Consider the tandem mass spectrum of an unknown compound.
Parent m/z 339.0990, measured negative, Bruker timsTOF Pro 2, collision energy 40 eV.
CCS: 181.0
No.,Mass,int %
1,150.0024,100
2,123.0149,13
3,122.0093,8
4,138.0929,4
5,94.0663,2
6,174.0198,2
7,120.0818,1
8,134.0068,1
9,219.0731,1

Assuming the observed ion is [M-H]-, M is 339.0990 + 1.0073 = 340.1063 Da.
Taking C16H18F2N2O2S from the 88 candidates at 10 ppm (+1.7 ppm error, RDBE 8).
Interpretation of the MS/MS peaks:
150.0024 C7H4NOS-, loss of C9H13F2NO
138.0929 C8H12NO-, loss of C8H5F2NOS
123.0149 C6H5NS-, loss of C10H12F2NO2
Fragment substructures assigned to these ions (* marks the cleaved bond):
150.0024 *Sc1ccc(NC(*)=O)cc1
138.0929 *C(CC)c1c(C)noc1C
123.0149 *Nc1ccc(S*)cc1
Result: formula C16H18F2N2O2S, SMILES CCC(C(=O)Nc1ccc(SC(F)F)cc1)c1c(C)noc1C
